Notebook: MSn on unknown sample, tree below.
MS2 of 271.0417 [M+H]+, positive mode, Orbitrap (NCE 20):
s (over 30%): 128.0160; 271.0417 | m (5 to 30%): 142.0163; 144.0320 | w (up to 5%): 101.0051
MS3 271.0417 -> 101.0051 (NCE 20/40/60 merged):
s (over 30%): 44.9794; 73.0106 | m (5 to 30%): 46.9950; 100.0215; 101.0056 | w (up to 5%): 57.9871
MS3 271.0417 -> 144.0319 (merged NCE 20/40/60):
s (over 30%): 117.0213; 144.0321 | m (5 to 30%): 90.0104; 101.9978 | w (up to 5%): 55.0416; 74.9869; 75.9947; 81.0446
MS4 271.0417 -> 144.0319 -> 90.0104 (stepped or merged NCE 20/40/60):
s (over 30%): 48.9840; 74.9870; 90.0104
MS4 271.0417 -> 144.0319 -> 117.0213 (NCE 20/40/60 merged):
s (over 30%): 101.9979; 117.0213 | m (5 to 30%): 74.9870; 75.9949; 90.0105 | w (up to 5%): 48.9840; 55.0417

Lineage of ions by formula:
C10H12ClN4OS+ -(C5H5NOS)-> C5H7ClN3+ -(C2H2N2)-> C3H5ClN+
C10H12ClN4OS+ -(C5H5NOS)-> C5H7ClN3+ -(CHN)-> C4H6ClN2+
1. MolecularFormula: C10H11ClN4OS
2. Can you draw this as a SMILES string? COc1nscc1CN(C)c1ncncc1Cl
